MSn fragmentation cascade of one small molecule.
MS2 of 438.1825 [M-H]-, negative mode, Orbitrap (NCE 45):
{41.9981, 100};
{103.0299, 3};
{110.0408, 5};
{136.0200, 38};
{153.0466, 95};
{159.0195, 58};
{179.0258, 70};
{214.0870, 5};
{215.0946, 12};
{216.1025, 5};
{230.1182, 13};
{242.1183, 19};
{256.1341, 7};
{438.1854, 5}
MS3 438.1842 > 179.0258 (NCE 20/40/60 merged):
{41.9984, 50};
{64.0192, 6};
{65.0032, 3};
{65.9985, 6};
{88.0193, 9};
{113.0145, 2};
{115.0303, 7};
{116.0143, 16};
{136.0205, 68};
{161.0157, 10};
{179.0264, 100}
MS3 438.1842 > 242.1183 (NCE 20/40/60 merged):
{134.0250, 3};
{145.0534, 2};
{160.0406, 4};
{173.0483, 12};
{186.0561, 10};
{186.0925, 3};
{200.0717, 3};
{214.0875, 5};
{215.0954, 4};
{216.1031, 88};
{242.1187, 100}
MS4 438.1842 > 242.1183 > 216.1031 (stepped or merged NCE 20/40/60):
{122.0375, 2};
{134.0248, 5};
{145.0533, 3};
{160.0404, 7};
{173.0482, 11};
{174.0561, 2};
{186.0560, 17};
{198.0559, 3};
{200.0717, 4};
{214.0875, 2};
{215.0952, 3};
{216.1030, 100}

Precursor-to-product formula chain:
C24H25FN3O4- -(C16H21NO2)-> C8H4FN2O2-
C24H25FN3O4- -(C9H9FN2O2)-> C15H16NO2- -(C2H2)-> C13H14NO2-
Based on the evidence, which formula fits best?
C24H26FN3O4
Give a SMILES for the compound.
c1(NC(=O)N2CC3(CCCC3)c3cc4c(cc3C2C)OCCO4)ccc(F)c(C(N)=O)c1
